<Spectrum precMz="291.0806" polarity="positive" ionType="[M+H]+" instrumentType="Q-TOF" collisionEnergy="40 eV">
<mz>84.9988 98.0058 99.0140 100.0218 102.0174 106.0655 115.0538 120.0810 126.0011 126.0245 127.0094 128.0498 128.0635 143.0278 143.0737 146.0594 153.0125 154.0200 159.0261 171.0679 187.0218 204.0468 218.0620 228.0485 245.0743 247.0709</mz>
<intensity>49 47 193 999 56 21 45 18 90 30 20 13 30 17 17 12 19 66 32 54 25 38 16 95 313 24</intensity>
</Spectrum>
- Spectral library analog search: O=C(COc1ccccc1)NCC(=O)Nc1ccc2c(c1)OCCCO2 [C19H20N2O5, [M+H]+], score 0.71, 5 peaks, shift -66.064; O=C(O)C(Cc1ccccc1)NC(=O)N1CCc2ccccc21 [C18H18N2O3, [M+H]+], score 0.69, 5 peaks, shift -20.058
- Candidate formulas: C14H12ClFN4 (-0.4 ppm), C9H17F2O6P (+0.8 ppm), C9H9F3N6O2 (-2.0 ppm), C14H14N2O3S (+2.8 ppm); 53 CHNOPSFCl formulas within 10 ppm
- Which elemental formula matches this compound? C14H14N2O3S
- Assign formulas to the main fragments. 245.0743 C13H13N2OS+, 228.0485 C13H10NOS+, 126.0011 C5H4NOS+, 100.0218 C4H6NS+, 99.0140 C4H5NS+
- Total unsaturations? 9
- What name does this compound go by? 2-[(2-methyl-1,3-thiazol-5-yl)formamido]-3-phenylpropanoic acid
- Output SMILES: c1cccc(CC(NC(=O)c2cnc(C)s2)C(=O)O)c1
